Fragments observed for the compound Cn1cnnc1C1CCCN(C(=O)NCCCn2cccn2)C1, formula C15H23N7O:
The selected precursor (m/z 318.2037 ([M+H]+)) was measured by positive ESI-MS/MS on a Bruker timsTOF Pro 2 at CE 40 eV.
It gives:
strong (>30%): 138.1031 [C7H12N3+] 167.1296 [C8H15N4+]
medium (5-30%): 98.0719 [C4H8N3+] 109.0765 [C6H9N2+] 110.0728 [C5H8N3+] 150.1030 [C8H12N3+] 152.0823 [C7H10N3O+] 193.1089 [C9H13N4O+]
weak (<5%): 81.0454 [C4H5N2+] 97.0640 [C6H9O+]
Collision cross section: 171.5
